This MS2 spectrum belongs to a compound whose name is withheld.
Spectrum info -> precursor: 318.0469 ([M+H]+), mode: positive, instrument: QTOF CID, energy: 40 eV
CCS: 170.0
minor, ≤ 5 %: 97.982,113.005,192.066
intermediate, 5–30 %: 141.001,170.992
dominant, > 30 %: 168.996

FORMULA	C12H15NO5S2
NAME	methyl 5-[(1,1-dioxo-1lambda6-thiolan-3-yl)(methyl)carbamoyl]thiophene-2-carboxylate
SMILES	COC(=O)c1ccc(C(=O)N(C)C2CCS(=O)(=O)C2)s1
